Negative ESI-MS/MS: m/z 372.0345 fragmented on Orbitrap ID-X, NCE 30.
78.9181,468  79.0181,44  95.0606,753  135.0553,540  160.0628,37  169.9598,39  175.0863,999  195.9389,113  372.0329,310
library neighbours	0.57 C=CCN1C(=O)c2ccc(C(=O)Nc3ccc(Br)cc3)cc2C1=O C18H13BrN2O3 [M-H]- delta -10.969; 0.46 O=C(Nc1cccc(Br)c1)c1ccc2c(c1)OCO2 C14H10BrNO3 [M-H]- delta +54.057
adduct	[M-H]-
formula	C17H16BrN3O2
fragments	195.9389 C7H3BrNO-, 175.0863 C10H11N2O-, 169.9598 C6H5BrN-, 160.0628 C9H8N2O-, 95.0606 C5H7N2-, 79.0181 C5H3O-, 78.9181 Br-
diagnostic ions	78.9181 = bromide
smiles	Cc1cc(C)n(Cc2ccc(C(=O)Nc3cccc(Br)c3)o2)n1
name	N-(3-bromophenyl)-5-[(3,5-dimethyl-1H-pyrazol-1-yl)methyl]-2-furamide
